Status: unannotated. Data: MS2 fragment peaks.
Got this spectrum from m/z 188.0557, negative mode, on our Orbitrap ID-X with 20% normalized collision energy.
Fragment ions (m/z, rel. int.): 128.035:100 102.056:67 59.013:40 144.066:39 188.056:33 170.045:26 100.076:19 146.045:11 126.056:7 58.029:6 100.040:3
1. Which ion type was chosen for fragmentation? [M-H]-
2. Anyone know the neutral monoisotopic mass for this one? 189.0637
3. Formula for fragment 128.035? C5H6NO3-
4. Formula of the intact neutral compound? C7H11NO5
5. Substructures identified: carboxylic acid; amide
6. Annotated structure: CC(=O)NC(CCC(=O)O)C(=O)O
7. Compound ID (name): N-Acetyl-L-glutamic acid
